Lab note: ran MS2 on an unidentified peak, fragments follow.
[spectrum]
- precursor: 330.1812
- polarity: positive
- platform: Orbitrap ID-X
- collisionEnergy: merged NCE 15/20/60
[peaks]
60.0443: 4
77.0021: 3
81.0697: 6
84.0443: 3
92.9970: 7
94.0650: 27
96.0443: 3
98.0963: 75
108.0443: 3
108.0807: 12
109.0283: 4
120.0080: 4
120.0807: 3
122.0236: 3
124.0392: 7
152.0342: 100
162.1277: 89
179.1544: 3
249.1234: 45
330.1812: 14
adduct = [M+H]+
fragments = 162.1277 C11H16N+, 152.0342 C7H6NO3+, 98.0963 C6H12N+
formula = C18H23N3O3
groups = amide; methoxy; pyridine
smiles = COc1cc(=O)[nH]cc1C(=O)N1CCCCCC1c1cccn1C
